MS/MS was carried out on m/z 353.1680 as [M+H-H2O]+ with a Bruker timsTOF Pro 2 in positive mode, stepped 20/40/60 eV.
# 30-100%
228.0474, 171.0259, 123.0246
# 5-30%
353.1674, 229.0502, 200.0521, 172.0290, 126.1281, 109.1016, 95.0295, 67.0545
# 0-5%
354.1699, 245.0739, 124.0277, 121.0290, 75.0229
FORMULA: C18H24F2N2O4
SMILES: O=C(CNC(=O)c1ccccc1OC(F)F)NCC1(O)CCCCCC1
